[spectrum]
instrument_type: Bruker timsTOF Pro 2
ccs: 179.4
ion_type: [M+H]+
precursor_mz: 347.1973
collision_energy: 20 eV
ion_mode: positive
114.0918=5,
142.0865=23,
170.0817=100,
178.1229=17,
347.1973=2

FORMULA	C19H26N2O4
SMILES	COc1ccc2c(c1)N(C(=O)CN1CCCCC(O)C1=O)CCCC2
